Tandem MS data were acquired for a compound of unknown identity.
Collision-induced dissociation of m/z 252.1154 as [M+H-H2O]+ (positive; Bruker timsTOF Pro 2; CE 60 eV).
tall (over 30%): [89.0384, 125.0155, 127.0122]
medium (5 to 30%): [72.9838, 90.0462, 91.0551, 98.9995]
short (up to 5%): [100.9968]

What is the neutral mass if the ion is [M+H-H2O]+? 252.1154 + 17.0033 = 269.1187 Da.
Elemental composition C14H20ClNO2 (+1.6 ppm, RDBE 5), picked from 18 formulas within 10 ppm.
Candidate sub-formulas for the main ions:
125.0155 C7H6Cl+, loss of C7H13NO; chlorobenzyl
91.0551 C7H7+, loss of C7H12ClNO; benzyl/tropylium
90.0462 C7H6+, loss of C7H13ClNO
89.0384 C7H5+, loss of C7H14ClNO
Possible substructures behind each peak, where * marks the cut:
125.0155 *Cc1ccccc1Cl
91.0551 *Cc1ccccc1*
90.0462 *Cc1ccccc1*
89.0384 *Cc1ccccc1*
Solution: 2-(2-chlorophenyl)-N-(2-hydroxy-4-methylpentyl)acetamide (C14H20ClNO2), SMILES CC(C)CC(O)CNC(=O)Cc1ccccc1Cl.
